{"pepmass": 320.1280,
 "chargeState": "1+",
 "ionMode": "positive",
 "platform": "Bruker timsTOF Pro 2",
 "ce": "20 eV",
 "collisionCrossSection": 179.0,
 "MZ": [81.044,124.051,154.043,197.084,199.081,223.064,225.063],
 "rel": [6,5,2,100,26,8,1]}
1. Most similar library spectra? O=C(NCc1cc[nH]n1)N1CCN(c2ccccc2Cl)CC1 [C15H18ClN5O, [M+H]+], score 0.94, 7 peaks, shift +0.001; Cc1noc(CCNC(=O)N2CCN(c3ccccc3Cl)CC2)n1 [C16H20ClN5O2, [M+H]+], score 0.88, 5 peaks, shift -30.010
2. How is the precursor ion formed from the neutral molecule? [M+H]+
3. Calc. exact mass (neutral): 319.1200
4. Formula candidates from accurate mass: C8H17F4N7S (+1.6 ppm), C15H18ClN5O (+2.3 ppm), C13H17N7OS (-2.5 ppm), C15H17F4NO2 (+3.7 ppm), C10H20F3N3O3S (+9.3 ppm); 49 CHNOPSFCl formulas within 10 ppm
5. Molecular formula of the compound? C15H18ClN5O
6. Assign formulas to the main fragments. 223.064 C11H12ClN2O+, 197.084 C10H14ClN2+, 124.051 C5H6N3O+, 81.044 C4H5N2+
7. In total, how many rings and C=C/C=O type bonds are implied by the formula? 9
8. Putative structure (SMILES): O=C(NCc1cc[nH]n1)N1CCN(c2cccc(Cl)c2)CC1
